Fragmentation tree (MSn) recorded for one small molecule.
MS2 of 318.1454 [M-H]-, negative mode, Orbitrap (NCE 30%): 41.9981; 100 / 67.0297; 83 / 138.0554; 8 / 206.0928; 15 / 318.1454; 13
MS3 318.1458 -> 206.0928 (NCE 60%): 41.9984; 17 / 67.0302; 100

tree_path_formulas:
C16H20N3O4- -(C6H8O2)-> C10H12N3O2-
- What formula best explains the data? C16H21N3O4
- Report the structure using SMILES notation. COCc1ccc(C(=O)NC2CC(Cn3ccnc3)CC2O)o1
